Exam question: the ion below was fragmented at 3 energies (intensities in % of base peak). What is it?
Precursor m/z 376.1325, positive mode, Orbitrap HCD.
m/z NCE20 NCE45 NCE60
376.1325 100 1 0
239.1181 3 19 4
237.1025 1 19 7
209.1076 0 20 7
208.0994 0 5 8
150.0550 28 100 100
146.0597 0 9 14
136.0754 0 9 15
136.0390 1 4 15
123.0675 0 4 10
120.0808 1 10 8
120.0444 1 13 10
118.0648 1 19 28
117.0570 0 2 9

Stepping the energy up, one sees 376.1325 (C18H22N3O4S+) lose its lead to 150.0550 (C8H8NO2+).
What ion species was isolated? [M+H]+. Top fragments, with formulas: 239.1181 C15H15N2O+, 237.1025 C15H13N2O+, 209.1076 C14H13N2+, 150.0550 C8H8NO2+, 146.0597 C9H8NO+, 136.0390 C7H6NO2+, 120.0808 C8H10N+, 120.0444 C7H6NO+. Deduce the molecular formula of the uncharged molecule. C18H21N3O4S. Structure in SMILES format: CCNS(=O)(=O)c1ccc2c(c1)N(C(=O)Cc1ccc(OC)cn1)CC2.
